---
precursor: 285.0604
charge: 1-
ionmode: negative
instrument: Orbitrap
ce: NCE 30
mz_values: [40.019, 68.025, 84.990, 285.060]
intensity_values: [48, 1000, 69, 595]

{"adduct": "[M-H]-", "candidate_formulas": "C11H9F3N4O2 (-0.3 ppm), C12H14O8 (-4.2 ppm), C8H19ClN4OS2 (-4.2 ppm); 23 CHNOPSFCl formulas within 5 ppm", "formula": "C11H9F3N4O2", "fragments": "84.990 CF3O-, 68.025 C2H2N3-, 40.019 C2H2N-", "smiles": "FC(F)(F)Oc1ccc(CNC(=O)c2cn[nH]n2)cc1"}
